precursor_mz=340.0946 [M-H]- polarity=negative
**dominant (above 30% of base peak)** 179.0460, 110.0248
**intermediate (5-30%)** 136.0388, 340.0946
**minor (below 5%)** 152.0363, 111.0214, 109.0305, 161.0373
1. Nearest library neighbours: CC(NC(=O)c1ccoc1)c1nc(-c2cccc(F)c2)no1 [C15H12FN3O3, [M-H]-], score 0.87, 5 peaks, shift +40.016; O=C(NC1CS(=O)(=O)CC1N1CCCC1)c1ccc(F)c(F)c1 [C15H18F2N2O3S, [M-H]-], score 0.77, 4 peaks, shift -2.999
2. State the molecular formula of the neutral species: C17H15N3O5
3. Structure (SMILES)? COC(=O)c1ccc(-c2noc(C(C)NC(=O)c3ccoc3)n2)cc1
4. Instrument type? Bruker timsTOF Pro 2
5. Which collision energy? 20 eV
6. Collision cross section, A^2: 190.6
